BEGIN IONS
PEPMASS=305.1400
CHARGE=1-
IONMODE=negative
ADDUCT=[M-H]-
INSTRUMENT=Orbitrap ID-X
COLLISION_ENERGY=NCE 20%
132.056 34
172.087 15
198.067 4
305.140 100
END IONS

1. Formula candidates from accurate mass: C14H23FO6 (-1.9 ppm), C10H19F5N4O (-2.0 ppm), C11H15FN10 (+2.5 ppm), C18H18N4O (-2.6 ppm), C15H27FOS2 (-4.8 ppm); 14 CHNOPSFCl formulas within 5 ppm
2. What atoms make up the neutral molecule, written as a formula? C18H18N4O
3. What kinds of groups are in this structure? lactam; nitrile; benzene ring; pyridine
4. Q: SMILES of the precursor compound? Cc1cc(NC2CCC(=O)NC2c2ccccc2)ncc1C#N
